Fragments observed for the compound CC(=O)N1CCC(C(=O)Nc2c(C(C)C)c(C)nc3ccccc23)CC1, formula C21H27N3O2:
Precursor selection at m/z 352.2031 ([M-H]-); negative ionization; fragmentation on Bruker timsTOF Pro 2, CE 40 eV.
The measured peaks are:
{126.093, 3} C7H12NO-
{199.124, 75} C13H15N2-
{200.108, 5}
{310.192, 100} C19H24N3O-
{352.201, 58} C21H26N3O2-
